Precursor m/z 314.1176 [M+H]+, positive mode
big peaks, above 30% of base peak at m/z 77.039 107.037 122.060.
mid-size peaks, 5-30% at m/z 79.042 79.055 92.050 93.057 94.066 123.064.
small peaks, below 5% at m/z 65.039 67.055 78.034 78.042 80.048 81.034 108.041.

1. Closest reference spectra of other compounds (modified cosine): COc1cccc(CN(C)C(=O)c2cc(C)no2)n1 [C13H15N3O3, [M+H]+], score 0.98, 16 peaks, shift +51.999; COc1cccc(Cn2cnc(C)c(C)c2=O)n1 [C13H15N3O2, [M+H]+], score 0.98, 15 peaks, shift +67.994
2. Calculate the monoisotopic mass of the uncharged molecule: 313.1096
3. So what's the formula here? C13H19N3O4S
4. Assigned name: N-[(6-methoxypyridin-2-yl)methyl]-1,1-dioxo-1lambda6,4-thiazepane-4-carboxamide
5. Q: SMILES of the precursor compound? COc1cccc(CNC(=O)N2CCCS(=O)(=O)CC2)n1
6. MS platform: Bruker timsTOF Pro 2
7. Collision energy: 60 eV
8. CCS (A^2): 163.8
